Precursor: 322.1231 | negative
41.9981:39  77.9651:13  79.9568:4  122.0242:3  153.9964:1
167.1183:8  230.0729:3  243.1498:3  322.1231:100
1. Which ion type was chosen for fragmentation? [M-H]-
2. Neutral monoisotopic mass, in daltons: 323.1304
3. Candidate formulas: C15H21N3O3S (0.0 ppm), C14H23ClFNO4 (+1.3 ppm), C15H19ClFN5 (-2.9 ppm), C9H22N7O2PS (+3.2 ppm); 18 CHNOPSFCl formulas within 5 ppm
4. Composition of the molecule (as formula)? C15H21N3O3S
5. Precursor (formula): C15H20N3O3S-
6. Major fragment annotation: 167.1183 C9H15N2O-; 79.9568 O3S-; 77.9651 NO2S-; 41.9981 CNO-
7. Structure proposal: O=C(NS(=O)(=O)Cc1ccccn1)C1CC1C1CCNCC1
8. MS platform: Orbitrap ID-X
9. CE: NCE 20/45/60 merged
